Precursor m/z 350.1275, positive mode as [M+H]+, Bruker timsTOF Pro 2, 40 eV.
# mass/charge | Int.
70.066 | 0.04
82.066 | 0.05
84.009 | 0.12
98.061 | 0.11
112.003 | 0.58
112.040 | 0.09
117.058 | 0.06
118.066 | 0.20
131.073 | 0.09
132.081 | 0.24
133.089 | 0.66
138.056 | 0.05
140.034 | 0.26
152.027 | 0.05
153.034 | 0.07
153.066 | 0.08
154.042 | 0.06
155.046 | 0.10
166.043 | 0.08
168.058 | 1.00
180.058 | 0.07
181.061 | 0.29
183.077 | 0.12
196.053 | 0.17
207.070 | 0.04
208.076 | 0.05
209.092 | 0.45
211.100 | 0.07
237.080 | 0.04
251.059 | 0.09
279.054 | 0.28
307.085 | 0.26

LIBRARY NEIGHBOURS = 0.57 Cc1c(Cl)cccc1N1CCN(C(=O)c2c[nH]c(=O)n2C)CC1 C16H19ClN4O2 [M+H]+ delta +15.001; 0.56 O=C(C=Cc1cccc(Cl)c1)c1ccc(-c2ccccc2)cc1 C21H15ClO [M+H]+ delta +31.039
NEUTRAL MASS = 349.1193
FORMULA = C17H20ClN3O3
FRAGMENTS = 168.058 C9H11ClN+; 133.089 C9H11N+; 112.003 C4H2NO3+
RDBE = 9
SMILES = CCOc1cc(C(=O)N2CCN(c3cccc(Cl)c3C)CC2)on1
